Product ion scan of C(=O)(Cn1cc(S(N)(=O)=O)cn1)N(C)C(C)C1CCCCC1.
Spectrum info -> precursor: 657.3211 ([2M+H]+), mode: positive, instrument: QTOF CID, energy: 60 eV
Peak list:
69.0711 / 7%
111.1172 / 51%
202.0280 / 100%
219.0515 / 18%
220.1451 / 36%
